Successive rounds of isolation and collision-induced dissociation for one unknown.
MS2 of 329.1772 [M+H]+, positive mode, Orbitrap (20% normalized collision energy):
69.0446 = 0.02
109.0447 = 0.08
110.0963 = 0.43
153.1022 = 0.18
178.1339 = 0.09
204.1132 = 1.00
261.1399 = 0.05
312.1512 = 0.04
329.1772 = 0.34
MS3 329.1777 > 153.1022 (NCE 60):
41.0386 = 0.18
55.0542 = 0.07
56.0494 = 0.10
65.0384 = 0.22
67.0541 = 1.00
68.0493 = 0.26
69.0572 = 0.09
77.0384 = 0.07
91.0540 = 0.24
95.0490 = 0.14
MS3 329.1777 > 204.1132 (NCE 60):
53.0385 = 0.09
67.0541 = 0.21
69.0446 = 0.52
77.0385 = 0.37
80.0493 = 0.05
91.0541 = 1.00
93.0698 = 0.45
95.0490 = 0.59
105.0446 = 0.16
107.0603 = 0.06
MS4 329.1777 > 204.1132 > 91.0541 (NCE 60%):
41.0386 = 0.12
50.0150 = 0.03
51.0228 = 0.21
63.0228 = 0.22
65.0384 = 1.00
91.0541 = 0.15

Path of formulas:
C18H22FN4O+ -(C10H9FN2)-> C8H13N2O+
C18H22FN4O+ -(C7H8FN)-> C11H14N3O+ -(C4H7N3O)-> C7H7+
- Formula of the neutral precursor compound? C18H21FN4O
- Tentative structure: O=C(NCc1ccc(F)cc1)N1C2CCC1CC(n1cccn1)C2
